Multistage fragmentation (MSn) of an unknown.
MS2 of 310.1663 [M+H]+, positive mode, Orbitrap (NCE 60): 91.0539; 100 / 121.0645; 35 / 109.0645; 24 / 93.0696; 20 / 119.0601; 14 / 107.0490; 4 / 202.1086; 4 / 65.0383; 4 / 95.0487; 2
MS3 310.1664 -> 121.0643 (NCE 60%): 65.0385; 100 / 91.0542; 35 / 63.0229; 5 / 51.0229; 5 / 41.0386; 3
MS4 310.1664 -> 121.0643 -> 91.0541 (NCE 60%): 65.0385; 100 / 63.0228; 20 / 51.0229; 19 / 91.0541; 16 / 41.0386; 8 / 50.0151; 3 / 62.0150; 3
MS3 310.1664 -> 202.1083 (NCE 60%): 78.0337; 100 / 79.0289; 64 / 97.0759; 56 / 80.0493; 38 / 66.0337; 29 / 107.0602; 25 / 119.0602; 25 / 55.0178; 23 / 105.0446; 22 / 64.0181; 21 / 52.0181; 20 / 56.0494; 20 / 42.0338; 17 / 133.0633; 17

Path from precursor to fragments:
C17H20N5O+ -(C9H11N5)-> C8H9O+ -(CH2O)-> C7H7+
C17H20N5O+ -(C7H8O)-> C10H12N5+
1. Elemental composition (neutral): C17H19N5O
2. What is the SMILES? COc1ccccc1CNc1cc(-n2nc(C)cc2C)ncn1
